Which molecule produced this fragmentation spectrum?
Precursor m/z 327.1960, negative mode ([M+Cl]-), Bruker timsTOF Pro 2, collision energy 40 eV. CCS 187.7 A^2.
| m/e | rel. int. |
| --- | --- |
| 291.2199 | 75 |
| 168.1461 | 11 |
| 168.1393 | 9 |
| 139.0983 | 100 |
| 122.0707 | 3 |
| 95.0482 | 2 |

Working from [M+Cl]-: M = 327.1960 - 34.9694 = 292.2266 Da.
Within 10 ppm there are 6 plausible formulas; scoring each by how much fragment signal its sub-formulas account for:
C16H28N4O +1.0 ppm, 94%
C13H29FN4O2 -2.9 ppm, 37%
C14H33N2O2P -4.7 ppm, 37%
C15H32O5 +5.6 ppm, 37%
C9H25FN10 +6.3 ppm, 42%
Best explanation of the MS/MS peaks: C16H28N4O (+1.0 ppm, RDBE 5).
Fragment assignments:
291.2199 C16H27N4O-, loss of hydrogen chloride (ClH)
168.1393 C10H18NO-, loss of C6H10ClN3
139.0983 C6H11N4-, loss of C10H17ClO
Rough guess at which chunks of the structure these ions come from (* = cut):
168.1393 *NC(=O)C1CCC(C(C)C)CC1
139.0983 *NCCCc1n[nH]c(C)n1
Structure: Cc1nc(CCCNC(=O)C2CCC(C(C)C)CC2)n[nH]1 (C16H28N4O).
